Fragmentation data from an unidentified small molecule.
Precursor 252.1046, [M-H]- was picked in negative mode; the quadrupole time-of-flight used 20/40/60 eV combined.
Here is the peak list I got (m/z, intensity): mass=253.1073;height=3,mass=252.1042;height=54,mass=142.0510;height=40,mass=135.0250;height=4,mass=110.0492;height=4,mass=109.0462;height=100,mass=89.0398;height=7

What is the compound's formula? C13H16FNO3
Which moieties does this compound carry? amide; alcohol; benzene ring; aryl fluoride
SMILES: O=C(Cc1cccc(F)c1)NC1(CO)CCOC1
